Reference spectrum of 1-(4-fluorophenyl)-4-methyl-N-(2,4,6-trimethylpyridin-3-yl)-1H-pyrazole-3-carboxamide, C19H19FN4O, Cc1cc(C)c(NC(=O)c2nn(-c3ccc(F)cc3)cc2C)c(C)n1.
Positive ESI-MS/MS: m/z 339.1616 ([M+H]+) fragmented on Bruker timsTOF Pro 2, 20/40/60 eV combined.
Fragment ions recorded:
[
135.092   0.12
163.087   0.76
177.083   0.20
203.062   0.13
321.152   0.06
339.163   1.00
]
CCS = 188.1
